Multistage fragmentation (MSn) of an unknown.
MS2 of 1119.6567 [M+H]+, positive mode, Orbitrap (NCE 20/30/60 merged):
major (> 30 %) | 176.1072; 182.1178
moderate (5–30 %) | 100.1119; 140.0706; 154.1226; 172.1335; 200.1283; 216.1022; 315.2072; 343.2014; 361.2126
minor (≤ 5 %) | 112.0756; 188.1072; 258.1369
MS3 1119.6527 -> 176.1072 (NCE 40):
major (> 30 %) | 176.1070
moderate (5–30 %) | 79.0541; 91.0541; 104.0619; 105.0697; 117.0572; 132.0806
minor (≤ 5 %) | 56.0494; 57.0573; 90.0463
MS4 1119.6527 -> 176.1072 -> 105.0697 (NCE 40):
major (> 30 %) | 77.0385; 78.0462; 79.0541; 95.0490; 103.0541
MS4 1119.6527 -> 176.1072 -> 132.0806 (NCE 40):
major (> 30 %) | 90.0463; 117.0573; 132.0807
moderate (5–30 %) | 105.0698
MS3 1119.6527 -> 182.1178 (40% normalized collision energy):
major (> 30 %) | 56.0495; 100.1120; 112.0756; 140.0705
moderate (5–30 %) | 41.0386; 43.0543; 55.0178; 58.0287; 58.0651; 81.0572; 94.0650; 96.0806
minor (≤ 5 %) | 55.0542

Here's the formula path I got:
C60H91N6O14+ -(C49H77N5O13)-> C11H14NO+ -(C2H4O)-> C9H10N+
Question: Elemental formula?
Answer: C60H90N6O14
Question: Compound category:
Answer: Depsipeptides
Question: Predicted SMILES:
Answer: CC(C)CC1C(=O)OC(Cc2ccc(N3CCOCC3)cc2)C(=O)N(C)C(CC(C)C)C(=O)OC(C)C(=O)N(C)C(CC(C)C)C(=O)OC(Cc2ccc(N3CCOCC3)cc2)C(=O)N(C)C(CC(C)C)C(=O)OC(C)C(=O)N1C
Question: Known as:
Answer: Emodepside
